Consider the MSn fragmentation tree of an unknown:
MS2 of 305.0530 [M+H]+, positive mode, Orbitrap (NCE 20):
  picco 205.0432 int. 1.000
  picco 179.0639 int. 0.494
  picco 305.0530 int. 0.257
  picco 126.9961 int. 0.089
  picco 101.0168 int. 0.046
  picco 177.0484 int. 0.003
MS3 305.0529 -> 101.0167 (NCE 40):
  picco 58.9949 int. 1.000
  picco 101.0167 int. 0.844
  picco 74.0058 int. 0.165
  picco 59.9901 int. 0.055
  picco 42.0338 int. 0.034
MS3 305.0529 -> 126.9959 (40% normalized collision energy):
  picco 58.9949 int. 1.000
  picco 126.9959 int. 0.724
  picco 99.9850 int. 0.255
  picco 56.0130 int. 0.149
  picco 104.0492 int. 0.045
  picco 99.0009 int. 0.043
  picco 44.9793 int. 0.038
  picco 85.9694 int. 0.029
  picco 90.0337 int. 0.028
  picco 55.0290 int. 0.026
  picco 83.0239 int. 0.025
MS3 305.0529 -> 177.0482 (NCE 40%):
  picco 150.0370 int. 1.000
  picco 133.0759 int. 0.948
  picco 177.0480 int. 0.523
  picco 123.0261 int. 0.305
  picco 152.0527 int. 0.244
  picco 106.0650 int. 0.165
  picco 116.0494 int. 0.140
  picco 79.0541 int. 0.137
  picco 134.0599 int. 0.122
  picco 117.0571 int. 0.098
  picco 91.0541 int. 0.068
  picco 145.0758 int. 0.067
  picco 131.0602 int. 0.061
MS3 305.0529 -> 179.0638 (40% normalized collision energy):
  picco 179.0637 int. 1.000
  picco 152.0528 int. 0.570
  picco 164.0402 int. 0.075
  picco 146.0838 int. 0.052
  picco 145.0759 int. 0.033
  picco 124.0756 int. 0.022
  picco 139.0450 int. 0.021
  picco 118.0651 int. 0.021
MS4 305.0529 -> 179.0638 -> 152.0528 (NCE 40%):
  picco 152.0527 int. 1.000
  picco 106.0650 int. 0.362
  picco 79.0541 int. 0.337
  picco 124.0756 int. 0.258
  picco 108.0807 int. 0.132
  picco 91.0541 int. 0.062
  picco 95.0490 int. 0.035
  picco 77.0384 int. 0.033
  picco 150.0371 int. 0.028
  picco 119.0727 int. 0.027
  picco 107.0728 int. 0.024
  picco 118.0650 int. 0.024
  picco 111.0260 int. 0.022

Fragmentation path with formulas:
C13H13N4OS2+ -(C10H8N2OS)-> C3H5N2S+
C13H13N4OS2+ -(C9H10N2S)-> C4H3N2OS+
C13H13N4OS2+ -(C4H4N2OS)-> C9H9N2S+
C13H13N4OS2+ -(C4H2N2OS)-> C9H11N2S+ -(CHN)-> C8H10NS+
1. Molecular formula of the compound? C13H12N4OS2
2. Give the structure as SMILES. Cc1cc(C)c2c(N)c(C(=O)Nc3nccs3)sc2n1
